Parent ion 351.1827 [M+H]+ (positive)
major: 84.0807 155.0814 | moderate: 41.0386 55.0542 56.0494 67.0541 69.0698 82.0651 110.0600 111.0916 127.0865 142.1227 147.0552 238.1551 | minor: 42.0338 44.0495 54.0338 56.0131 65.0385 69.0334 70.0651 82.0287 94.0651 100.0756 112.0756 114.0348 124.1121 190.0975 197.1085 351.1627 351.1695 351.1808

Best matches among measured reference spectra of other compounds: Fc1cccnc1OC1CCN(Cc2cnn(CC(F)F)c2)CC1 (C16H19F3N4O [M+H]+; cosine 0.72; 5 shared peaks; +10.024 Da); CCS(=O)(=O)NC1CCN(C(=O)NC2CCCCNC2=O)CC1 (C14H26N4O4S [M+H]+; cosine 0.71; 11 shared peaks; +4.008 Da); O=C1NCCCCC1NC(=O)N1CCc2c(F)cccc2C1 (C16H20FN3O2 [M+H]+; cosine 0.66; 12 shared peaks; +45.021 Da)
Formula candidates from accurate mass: C17H23FN4O3 (0.0 ppm), C13H22N10S (+1.3 ppm), C14H24F2N4O4 (-3.3 ppm), C16H27FO7 (+3.8 ppm); 23 CHNOPSFCl formulas within 5 ppm
Neutral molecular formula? C17H23FN4O3
Precursor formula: C17H24FN4O3+
What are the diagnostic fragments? 84.0807 = tetrahydropyridinium (piperidine type)
RDBE: 8
Substructures: lactam; urea; pyridine; piperidine; aryl fluoride
Give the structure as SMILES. C1CCCC(NC(=O)N2CCC(Oc3ncccc3F)CC2)C(=O)N1
Which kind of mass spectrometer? Orbitrap ID-X, MSn scans merged into one pseudo-MS2
Energy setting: merged NCE 15/20/40/60
